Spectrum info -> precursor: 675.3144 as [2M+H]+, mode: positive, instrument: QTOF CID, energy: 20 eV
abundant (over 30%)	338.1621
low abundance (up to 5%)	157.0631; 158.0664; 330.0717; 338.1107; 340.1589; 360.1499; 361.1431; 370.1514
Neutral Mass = 337.1539
Precursor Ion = C36H39N10O4+
Fragments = 338.1621 C18H20N5O2+
Formula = C18H19N5O2
Rdbe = 12
Groups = urea, benzene ring, furan
Smiles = O=C(NCc1nnc2n1CCC2)NC(c1ccccc1)c1ccco1
